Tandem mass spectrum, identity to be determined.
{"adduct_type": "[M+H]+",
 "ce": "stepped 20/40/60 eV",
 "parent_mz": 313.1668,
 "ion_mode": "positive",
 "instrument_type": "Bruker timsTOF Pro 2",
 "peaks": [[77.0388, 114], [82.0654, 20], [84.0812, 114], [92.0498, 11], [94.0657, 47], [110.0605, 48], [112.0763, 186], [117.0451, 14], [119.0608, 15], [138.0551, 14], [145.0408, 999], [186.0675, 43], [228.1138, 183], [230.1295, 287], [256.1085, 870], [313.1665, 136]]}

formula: C17H20N4O2
smiles: C=CCNC(=O)N1CCC(c2nc(-c3ccccc3)no2)CC1
